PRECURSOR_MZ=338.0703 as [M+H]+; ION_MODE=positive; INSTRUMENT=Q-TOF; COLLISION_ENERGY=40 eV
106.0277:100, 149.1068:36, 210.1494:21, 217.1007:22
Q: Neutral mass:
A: 337.0620
Q: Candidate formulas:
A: C11H11F4N5OS (+2.9 ppm), C15H15NO6S (+3.0 ppm), C12H14ClF2N3O4 (-3.2 ppm); 92 CHNOPSFCl formulas within 10 ppm
Q: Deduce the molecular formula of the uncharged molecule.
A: C15H15NO6S
Q: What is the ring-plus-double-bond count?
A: 9
Q: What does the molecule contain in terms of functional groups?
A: carboxylic acid; amide; sulfone; benzene ring; furan
Q: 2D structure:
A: CS(=O)(=O)C1(C(=O)Nc2ccc3oc(C(=O)O)cc3c2)CCC1
